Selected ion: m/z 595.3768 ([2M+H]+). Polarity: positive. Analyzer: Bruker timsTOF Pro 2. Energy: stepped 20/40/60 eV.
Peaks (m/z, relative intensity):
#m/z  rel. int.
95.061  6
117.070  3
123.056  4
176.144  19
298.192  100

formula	C18H23N3O
fragments	298.192 C18H24N3O+, 176.144 C12H18N+, 95.061 C5H7N2+
rdbe	9
groups	amide, benzene ring, pyrrolidine, pyrazole
smiles	Cc1cc(CC(=O)N2CCCC2CCc2ccccc2)n[nH]1
